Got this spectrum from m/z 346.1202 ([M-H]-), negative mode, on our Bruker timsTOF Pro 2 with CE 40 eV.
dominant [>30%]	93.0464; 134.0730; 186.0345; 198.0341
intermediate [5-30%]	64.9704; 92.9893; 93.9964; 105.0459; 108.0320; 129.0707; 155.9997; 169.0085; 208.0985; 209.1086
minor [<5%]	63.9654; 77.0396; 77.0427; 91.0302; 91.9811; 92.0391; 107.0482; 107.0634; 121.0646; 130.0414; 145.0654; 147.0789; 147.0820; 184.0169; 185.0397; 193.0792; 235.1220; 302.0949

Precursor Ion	C17H20N3O3S-
Formula	C17H21N3O3S
Groups	alcohol; sulfonamide; benzene ring; pyridine
Smiles	c1cccc(C2(CNc3ccc(S(=O)(=O)NC)cn3)CC(O)C2)c1
Name	N-methyl-6-({[(1s,3s)-3-hydroxy-1-phenylcyclobutyl]methyl}amino)pyridine-3-sulfonamide
